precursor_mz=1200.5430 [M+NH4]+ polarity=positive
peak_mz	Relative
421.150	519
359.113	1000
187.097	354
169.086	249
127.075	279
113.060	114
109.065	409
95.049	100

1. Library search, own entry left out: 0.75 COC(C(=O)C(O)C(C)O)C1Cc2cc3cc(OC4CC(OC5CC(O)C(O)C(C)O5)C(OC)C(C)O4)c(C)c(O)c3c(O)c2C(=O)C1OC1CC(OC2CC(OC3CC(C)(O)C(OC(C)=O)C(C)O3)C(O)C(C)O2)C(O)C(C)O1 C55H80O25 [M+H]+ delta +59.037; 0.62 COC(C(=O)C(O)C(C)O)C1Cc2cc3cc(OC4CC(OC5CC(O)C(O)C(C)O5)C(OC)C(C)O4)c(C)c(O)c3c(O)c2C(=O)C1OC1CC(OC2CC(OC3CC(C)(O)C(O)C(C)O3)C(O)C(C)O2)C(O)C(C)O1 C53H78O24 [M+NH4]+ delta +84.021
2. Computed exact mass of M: 1182.5094
3. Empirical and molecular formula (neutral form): C57H82O26
4. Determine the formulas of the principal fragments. 187.097 C9H15O4+, 169.086 C9H13O3+, 127.075 C7H11O2+, 113.060 C6H9O2+, 109.065 C7H9O+, 95.049 C6H7O+
5. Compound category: Organic oxygen compounds > Organooxygen compounds > Carbohydrates and carbohydrate conjugates
6. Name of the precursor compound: chromomycin a3
7. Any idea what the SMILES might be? O1C(OC2CC(OC3CC(OC4C(=O)c5c(cc6cc(OC7CC(OC8CC(O)C(OC)C(C)O8)C(OC(C)=O)C(C)O7)c(C)c(O)c6c5O)CC4C(OC)C(=O)C(O)C(C)O)OC(C)C3O)OC(C)C2O)CC(C)(O)C(OC(C)=O)C1C
8. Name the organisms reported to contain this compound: Streptomyces griseus, Streptomyces roseiscleroticus, Streptomyces minutiscleroticus
9. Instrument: Orbitrap ID-X
10. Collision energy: NCE 15%
